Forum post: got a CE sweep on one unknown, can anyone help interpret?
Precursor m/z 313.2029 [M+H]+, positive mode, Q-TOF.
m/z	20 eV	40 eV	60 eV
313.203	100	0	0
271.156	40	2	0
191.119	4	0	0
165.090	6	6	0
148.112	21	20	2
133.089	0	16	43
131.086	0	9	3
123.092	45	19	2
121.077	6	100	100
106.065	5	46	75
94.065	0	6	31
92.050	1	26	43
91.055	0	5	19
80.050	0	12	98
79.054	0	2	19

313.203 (C18H25N4O+) is most intense at low collision energy but is overtaken by 121.077 (C7H9N2+) at high collision energy.
What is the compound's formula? C18H24N4O. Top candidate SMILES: CC(C)Nc1cccc(CNC(=O)N(C)Cc2ccncc2)c1.
